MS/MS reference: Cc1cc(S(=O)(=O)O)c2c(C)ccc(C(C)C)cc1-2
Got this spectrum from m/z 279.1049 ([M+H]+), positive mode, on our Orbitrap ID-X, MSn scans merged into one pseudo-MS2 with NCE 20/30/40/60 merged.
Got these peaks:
m/z 198.1402,999 [C15H18+]  183.1167,796 [C14H15+]  153.0697,356 [C12H9+]  168.0933,261  167.0855,179  152.0619,171 [C12H8+]  155.0853,154 [C12H11+]  165.0698,96  141.0698,64  128.0620,63  142.0776,45  126.0462,44  102.0463,30  163.0541,29  115.0542,28  279.1043,28 [C15H19O3S+]  129.0698,25  143.0854,24  98.0150,24  164.0619,22.
